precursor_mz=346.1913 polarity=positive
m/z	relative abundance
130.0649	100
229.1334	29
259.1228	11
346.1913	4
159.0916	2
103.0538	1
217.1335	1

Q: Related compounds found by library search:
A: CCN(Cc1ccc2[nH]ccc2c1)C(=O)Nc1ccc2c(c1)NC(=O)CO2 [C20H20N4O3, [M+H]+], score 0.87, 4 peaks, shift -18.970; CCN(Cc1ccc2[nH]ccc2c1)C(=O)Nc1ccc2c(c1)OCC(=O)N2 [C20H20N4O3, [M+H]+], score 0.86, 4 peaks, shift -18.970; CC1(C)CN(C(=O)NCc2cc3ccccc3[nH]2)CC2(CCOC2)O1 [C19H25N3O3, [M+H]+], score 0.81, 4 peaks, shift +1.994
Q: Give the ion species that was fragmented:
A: [M+H]+
Q: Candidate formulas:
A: C22H23N3O (-0.3 ppm), C14H27N5O3S (+1.6 ppm), C19H24FN3O2 (-3.6 ppm), C15H20FN9 (+4.2 ppm), C11H26ClF2N7O (-4.4 ppm); 18 CHNOPSFCl formulas within 5 ppm
Q: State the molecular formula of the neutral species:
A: C22H23N3O
Q: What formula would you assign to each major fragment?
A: 259.1228 C18H15N2+, 229.1334 C14H17N2O+, 130.0649 C9H8N+
Q: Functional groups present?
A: amide; benzene ring; indole
Q: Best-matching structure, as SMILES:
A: CCCC(=O)N(Cc1cccc2[nH]ccc12)Cc1cccc2[nH]ccc12
Q: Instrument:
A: Orbitrap ID-X
Q: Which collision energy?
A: merged NCE 15/20/60
